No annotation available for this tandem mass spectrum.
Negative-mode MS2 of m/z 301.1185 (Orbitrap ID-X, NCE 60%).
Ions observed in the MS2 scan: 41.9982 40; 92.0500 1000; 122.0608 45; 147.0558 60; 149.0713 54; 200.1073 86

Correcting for [M-H]-, the parent compound comes out at 301.1185 + 1.0073 = 302.1258 Da.
Against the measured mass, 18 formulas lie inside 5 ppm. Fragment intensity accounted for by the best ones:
C11H19ClN6O2 -0.1 ppm, 100%
C10H19N6O3P +0.5 ppm, 100%
C9H15FN8O3 +2.2 ppm, 100%
C14H20F2N2OS -2.2 ppm, 100%
C16H18N2O4 -2.9 ppm, 100%
Coverage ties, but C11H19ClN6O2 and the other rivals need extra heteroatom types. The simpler C16H18N2O4 is right (-2.9 ppm; RDBE 9).
Interpretation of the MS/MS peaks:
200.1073 C13H14NO-, loss of C3H3NO3
149.0713 C8H9N2O-, loss of C8H8O3
147.0558 C8H7N2O-, loss of C8H10O3
122.0608 C7H8NO-, loss of C9H9NO3
92.0500 C6H6N-, loss of C10H11NO4
Record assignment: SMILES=O=C(O)CNC(=O)c1ccc(NC(=O)CC2C=CCC2)cc1; formula=C16H18N2O4
